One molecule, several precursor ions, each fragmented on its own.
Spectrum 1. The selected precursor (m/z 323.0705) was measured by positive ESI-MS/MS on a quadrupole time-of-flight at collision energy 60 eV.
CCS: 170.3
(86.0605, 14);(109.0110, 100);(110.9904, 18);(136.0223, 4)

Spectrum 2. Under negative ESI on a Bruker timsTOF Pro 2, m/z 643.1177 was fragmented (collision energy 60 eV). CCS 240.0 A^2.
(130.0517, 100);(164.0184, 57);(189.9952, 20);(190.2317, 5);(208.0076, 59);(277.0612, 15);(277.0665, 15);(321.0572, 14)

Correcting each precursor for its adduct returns 322.0632 from 323.0705 as [M+H]+, 322.0625 from 643.1177 as [2M-H]-.
FORMULA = C14H14N2O5S
FRAGMENTS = from the [2M-H]- precursor, 164.0184 C8H6NOS-; 130.0517 C5H8NO3-
NAME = 4-{2-[2-(thiophen-2-yl)-1,3-oxazol-4-yl]acetyl}morpholine-3-carboxylic acid
SMILES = O=C(O)C1COCCN1C(=O)Cc1coc(-c2cccs2)n1
